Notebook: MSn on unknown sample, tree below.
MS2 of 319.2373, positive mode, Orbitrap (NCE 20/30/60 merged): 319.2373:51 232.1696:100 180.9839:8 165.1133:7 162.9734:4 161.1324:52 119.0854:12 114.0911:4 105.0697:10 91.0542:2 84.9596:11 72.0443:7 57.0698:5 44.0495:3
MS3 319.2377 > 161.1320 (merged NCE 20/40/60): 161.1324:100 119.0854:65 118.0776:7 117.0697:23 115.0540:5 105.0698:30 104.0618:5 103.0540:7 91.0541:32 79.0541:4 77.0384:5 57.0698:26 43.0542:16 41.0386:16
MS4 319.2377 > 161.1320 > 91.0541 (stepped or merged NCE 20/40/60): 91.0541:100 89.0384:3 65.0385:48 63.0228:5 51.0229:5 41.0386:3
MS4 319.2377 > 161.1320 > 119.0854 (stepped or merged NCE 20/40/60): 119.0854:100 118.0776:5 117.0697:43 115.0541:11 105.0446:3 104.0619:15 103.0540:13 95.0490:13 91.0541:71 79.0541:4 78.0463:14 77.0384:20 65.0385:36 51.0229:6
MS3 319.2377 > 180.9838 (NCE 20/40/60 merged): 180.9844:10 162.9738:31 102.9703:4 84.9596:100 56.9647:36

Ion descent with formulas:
C19H31N2O2+ -(C7H14N2O2)-> C12H17+ -(C5H10)-> C7H7+
C19H31N2O2+ -(C7H14N2O2)-> C12H17+ -(C3H6)-> C9H11+
1. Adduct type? [M+H]+
2. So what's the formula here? C19H30N2O2
3. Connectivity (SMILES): N(CCN1CCOCC1)C(=O)C(C)c1ccc(CC(C)C)cc1
4. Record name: 2-[4-(2-methylpropyl)phenyl]-N-[2-(morpholin-4-yl)ethyl]propanamide
